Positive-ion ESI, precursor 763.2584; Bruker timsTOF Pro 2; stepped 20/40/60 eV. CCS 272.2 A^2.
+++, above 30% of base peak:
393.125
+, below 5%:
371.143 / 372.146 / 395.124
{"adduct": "[2M+Na]+", "neutral_mass": "370.1351", "formula": "C20H22N2O3S"}
